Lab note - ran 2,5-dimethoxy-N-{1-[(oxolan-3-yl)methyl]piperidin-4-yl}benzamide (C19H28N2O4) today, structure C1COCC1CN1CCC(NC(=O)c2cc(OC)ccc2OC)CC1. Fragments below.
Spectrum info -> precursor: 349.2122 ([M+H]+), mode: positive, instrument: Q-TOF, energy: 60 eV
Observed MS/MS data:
Intense (> 30 %): m/z 77.0398 107.0505 122.0372 150.0319 165.0554
Moderate (5–30 %): m/z 79.0188 79.0555 92.0270 94.0422 98.0976 107.0138 109.0658
